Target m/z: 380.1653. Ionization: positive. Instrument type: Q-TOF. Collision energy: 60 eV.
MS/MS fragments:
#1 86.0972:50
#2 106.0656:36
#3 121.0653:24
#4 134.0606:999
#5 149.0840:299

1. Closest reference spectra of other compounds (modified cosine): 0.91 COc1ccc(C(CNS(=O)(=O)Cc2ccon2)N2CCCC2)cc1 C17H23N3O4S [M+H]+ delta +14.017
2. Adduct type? [M+H]+
3. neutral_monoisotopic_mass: 379.1566
4. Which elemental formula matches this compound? C18H25N3O4S
5. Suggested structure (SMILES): COc1ccc(C(CNS(=O)(=O)Cc2ccon2)N2CCCCC2)cc1
